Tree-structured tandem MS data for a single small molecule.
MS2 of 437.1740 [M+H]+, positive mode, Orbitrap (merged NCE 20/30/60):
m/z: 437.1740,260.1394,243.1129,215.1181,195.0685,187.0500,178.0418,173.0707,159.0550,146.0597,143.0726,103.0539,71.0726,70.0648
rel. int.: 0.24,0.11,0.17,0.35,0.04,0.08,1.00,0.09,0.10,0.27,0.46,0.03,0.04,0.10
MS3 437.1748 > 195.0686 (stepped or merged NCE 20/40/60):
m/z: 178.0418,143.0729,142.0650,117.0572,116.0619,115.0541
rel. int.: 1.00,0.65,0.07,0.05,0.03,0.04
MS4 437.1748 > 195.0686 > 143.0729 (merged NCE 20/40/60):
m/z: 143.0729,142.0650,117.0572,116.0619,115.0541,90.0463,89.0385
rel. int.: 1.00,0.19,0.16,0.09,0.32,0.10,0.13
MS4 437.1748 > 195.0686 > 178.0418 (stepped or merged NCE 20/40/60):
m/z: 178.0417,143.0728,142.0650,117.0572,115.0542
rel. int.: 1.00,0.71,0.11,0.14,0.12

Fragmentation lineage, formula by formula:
C24H26ClN4O2+ -(C14H14N2O2)-> C10H12ClN2+ -(ClH3N)-> C10H9N+
C24H26ClN4O2+ -(C14H14N2O2)-> C10H12ClN2+ -(H3N)-> C10H9ClN+
Q: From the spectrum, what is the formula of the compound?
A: C24H25ClN4O2
Q: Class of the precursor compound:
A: Organoheterocyclic compounds > Diazanaphthalenes > Benzodiazines
Q: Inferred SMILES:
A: CC(C)Cn1nc(CC(=O)NCCc2c[nH]c3ccc(Cl)cc23)c2ccccc2c1=O
